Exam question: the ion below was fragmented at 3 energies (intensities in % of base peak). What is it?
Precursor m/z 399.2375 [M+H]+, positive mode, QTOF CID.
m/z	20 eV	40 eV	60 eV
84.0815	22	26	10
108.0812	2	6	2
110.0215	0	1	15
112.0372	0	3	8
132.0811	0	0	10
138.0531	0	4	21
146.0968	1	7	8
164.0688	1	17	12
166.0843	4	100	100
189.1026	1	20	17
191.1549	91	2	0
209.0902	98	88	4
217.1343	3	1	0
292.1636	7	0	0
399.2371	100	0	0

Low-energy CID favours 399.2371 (C20H30F3N4O+), whereas high-energy CID favours 166.0843 (C7H11F3N+).
fragments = 209.0902 C8H12F3N2O+; 189.1026 C11H13N2O+; 166.0843 C7H11F3N+; 164.0688 C7H9F3N+; 138.0531 C5H7F3N+; 132.0811 C9H10N+; 110.0215 C3H3F3N+; 84.0815 C5H10N+
formula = C20H29F3N4O
smiles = CN(c1ccccc1)C1CCN(C(=O)NC2CCN(CC(F)(F)F)CC2)CC1
